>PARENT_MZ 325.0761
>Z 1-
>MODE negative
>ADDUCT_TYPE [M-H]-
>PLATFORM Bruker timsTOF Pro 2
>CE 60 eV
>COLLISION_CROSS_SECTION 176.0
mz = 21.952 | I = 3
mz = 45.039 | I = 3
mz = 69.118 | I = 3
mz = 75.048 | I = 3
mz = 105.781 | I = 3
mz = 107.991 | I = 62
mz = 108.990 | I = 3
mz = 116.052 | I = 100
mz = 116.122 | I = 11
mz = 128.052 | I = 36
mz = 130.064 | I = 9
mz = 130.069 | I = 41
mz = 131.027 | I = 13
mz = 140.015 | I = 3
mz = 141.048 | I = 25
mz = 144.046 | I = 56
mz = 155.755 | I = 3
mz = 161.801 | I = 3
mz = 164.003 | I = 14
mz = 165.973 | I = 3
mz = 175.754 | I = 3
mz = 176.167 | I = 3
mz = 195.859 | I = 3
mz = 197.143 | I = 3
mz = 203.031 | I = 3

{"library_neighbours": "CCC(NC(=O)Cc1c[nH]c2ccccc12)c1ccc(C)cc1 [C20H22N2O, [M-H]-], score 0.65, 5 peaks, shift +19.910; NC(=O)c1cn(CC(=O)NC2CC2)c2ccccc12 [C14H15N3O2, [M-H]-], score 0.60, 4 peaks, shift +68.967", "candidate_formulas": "C16H14N4O2S (-1.1 ppm), C10H17Cl2FN6O (+2.7 ppm), C9H19N4O5PS (+6.1 ppm), C14H19N2O3PS (-6.2 ppm); 78 CHNOPSFCl formulas within 10 ppm", "formula": "C16H14N4O2S", "fragments": "164.003 C7H4N2OS-; 144.046 C9H6NO-; 128.052 C9H6N-; 116.052 C8H6N-", "rdbe": "12", "smiles": "NC(=O)C1Cc2ccccc2N1Cc1nc(-c2cccs2)no1"}
